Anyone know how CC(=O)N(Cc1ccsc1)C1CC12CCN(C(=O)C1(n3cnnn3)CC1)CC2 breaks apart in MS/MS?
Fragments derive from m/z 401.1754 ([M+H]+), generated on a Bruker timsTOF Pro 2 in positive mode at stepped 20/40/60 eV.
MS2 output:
97.0108 / 100.0
106.0651 / 9.3
108.0811 / 17.6
126.0375 / 8.4
158.0959 / 7.8
173.1079 / 6.5
175.1235 / 28.3
201.1025 / 9.2
218.1294 / 14.0
330.1637 / 11.0
373.1693 / 17.8
401.1755 / 9.1
Collision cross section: 187.3
